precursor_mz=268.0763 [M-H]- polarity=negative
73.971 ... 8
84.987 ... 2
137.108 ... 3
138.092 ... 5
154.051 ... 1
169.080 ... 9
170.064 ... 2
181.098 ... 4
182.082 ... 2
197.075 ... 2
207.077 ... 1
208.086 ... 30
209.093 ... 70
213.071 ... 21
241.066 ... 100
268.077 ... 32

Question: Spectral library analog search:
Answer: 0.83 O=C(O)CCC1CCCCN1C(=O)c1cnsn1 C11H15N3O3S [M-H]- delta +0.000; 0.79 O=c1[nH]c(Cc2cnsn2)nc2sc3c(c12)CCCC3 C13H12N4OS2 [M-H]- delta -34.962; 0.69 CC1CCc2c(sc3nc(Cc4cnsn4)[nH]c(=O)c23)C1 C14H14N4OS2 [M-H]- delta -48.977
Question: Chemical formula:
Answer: C11H15N3O3S
Question: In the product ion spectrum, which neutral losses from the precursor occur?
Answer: CHN (hydrogen cyanide) to 241.066
Question: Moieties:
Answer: carboxylic acid; amide; piperidine
Question: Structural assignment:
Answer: O=C(O)CCC1CCCN(C(=O)c2cnsn2)C1
Question: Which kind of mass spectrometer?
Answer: Bruker timsTOF Pro 2
Question: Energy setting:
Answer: stepped 20/40/60 eV
Question: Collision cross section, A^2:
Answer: 161.0
